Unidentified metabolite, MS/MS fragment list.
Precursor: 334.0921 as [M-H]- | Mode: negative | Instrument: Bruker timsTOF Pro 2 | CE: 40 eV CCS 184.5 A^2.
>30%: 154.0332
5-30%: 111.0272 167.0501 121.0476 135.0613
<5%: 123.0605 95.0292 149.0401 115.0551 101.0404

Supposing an [M-H]- ion, M works out to 334.0921 + 1.0073 = 335.0994 Da.
Mass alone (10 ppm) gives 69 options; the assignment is C17H18FNO3S, error +0.7 ppm, RDBE 9.
Sub-formulas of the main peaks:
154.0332 C7H8NOS-, loss of C10H9FO2
135.0613 C9H8F-, loss of C8H9NO3S
123.0605 C8H8F-, loss of C9H9NO3S
121.0476 C8H6F-, loss of C9H11NO3S
115.0551 C9H7-, loss of C8H10FNO3S
111.0272 C6H7S-, loss of C11H10FNO3
95.0292 C6H4F-, loss of C11H13NO3S
The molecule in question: 3-[(2,5-dimethylthiophen-3-yl)formamido]-2-[(3-fluorophenyl)methyl]propanoic acid (C17H18FNO3S), SMILES Cc1cc(C(=O)NCC(Cc2cccc(F)c2)C(=O)O)c(C)s1.
